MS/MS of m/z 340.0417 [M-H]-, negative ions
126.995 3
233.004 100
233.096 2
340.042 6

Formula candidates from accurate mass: C15H16ClNO4S (+0.4 ppm), C11H14F2NO7P (+4.1 ppm), C13H15N3O4S2 (-4.2 ppm), C10H16FN3O5S2 (-7.5 ppm); 103 CHNOPSFCl formulas within 10 ppm. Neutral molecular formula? C15H16ClNO4S. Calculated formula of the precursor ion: C15H15ClNO4S-. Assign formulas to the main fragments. 233.004 C9H10ClO3S-. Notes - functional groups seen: phenol, aniline nitrogen, sulfonamide, benzene ring, aryl chloride. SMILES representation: CCCOc1cc(S(=O)(=O)Nc2ccccc2O)ccc1Cl. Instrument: Bruker timsTOF Pro 2. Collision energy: 20 eV. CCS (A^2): 177.4.
